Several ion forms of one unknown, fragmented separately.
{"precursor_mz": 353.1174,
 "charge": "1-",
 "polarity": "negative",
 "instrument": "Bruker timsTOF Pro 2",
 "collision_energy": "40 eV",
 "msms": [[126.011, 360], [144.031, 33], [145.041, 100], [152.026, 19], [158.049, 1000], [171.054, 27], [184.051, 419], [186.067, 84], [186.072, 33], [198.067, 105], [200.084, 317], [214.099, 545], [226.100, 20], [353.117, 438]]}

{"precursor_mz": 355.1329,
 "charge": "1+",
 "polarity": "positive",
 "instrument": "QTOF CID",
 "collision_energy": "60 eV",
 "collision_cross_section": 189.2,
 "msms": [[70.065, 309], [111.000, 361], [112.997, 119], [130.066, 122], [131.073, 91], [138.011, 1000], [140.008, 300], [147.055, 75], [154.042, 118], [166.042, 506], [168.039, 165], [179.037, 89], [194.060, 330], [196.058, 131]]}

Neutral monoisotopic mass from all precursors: 354.1247 from 353.1174 as [M-H]-, 354.1256 from 355.1329 as [M+H]+.
Q: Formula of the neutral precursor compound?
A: C19H19ClN4O
Q: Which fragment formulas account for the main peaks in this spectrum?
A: from the [M+H]+ precursor, 166.042 C9H9ClN+; 138.011 C7H5ClN+; 130.066 C9H8N+; 111.000 C6H4Cl+; 70.065 C4H8N+
Q: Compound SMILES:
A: N1(Cc2nc3ccccc3c(=O)[nH]2)CCN(c2cccc(Cl)c2)CC1
